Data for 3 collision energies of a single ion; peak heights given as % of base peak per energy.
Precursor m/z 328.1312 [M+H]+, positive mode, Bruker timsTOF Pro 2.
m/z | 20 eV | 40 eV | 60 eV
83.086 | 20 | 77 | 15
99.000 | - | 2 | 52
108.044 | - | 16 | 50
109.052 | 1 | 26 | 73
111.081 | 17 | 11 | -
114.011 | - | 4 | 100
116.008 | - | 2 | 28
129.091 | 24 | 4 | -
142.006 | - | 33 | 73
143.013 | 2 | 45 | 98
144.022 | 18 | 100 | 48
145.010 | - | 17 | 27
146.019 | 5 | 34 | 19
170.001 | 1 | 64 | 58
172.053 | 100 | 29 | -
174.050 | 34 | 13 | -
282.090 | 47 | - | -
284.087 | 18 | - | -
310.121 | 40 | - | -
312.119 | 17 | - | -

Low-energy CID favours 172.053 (C8H11ClNO+), whereas high-energy CID favours 114.011 (C5H5ClN+).
1. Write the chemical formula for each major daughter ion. 310.121 C16H21ClNO3+, 282.090 C14H17ClNO3+, 172.053 C8H11ClNO+, 170.001 C7H5ClNO2+, 144.022 C6H7ClNO+, 143.013 C9H3O2+, 142.006 C6H5ClNO+, 129.091 C7H13O2+
2. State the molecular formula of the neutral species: C16H22ClNO4
3. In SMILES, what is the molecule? CCOc1c(Cl)cccc1NC(=O)CC(CC)(CC)C(=O)O
